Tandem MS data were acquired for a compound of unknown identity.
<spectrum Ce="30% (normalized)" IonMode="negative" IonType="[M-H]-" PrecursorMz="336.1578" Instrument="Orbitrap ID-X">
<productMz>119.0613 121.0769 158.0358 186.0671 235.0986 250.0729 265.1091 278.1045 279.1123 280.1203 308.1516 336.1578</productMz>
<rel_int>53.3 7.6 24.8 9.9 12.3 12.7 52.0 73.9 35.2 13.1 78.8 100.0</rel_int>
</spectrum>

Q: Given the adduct [M-H]-, what is the neutral mass? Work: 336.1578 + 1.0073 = 337.1651 Da.
Got 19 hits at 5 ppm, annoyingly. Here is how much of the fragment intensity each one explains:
C17H19N7O -0.1 ppm, 100%
C9H20F5N7O +0.4 ppm, 74%
C13H24FN3O6 +0.5 ppm, 76%
C17H27N3S2 +1.3 ppm, 87%
C14H28FN3OS2 -2.1 ppm, 70%
The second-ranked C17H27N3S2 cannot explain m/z 186.0671, whereas C17H19N7O assigns it as C10H8N3O-.
Final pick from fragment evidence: C17H19N7O, at -0.1 ppm, RDBE 12.
Here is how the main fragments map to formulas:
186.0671 C10H8N3O-, loss of C7H10N4
121.0769 C7H9N2-, loss of C10H9N5O
119.0613 C7H7N2-, loss of C10H11N5O
Cleavage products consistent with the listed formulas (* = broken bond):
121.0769 *c1cnc2n1CCCC2
119.0613 *c1cnc2n1CCCC2
Pretty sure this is CCn1nnnc1-c1cccc(NC(=O)c2cnc3n2CCCC3)c1 - formula checks out as C17H19N7O.
